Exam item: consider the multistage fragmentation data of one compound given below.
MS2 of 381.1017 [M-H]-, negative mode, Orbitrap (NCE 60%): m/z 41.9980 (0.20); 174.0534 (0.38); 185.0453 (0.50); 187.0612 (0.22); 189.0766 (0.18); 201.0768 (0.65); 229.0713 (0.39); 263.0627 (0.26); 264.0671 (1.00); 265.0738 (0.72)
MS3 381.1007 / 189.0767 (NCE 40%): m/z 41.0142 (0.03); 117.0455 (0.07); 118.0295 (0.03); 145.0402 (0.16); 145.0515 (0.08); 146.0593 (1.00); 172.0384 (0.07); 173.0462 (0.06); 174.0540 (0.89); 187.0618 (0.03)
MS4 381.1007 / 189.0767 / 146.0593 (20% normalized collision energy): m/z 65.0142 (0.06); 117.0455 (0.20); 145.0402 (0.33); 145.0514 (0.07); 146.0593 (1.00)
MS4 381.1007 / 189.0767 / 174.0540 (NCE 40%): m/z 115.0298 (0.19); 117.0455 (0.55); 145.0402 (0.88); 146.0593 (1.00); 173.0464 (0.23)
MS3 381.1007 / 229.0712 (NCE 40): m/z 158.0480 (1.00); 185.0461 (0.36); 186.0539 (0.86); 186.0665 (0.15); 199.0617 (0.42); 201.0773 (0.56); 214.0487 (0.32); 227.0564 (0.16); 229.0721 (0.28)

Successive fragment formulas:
C19H17N4O3S-, minus C10H8O2S gives C9H9N4O-, minus C2H3O gives C7H6N4-
C19H17N4O3S-, minus C10H8O2S gives C9H9N4O-, minus CH3 gives C8H6N4O-
FORMULA	C19H18N4O3S
SMILES	n1(C)nc(NC(=O)c2ccccc2SC)c2c1NC(=O)CC2c1ccco1
